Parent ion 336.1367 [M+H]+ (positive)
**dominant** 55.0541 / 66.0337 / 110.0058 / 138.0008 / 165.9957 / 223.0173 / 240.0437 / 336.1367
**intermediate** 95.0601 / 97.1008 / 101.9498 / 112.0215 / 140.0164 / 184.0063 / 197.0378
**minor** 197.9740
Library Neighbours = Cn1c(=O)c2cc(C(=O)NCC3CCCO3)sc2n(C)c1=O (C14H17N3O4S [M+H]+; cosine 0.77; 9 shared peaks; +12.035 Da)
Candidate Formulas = C11H22ClN7OS (-0.2 ppm), C13H19F2N3O5 (+0.4 ppm), C13H25ClF3NOS (-1.0 ppm), C15H23ClFNO4 (-1.6 ppm), C16H21N3O3S (-2.8 ppm); 31 CHNOPSFCl formulas within 5 ppm
Formula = C16H21N3O3S
Precursor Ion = C16H22N3O3S+
Fragments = 240.0437 C9H10N3O3S+; 223.0173 C9H7N2O3S+; 66.0337 C4H4N+
Smiles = C1CCCCC(NC(=O)c2cc3c(=O)n(C)c(=O)n(C)c3s2)C1
Instrument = Orbitrap ID-X, MSn scans merged into one pseudo-MS2
Collision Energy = merged NCE 20/30/40/60
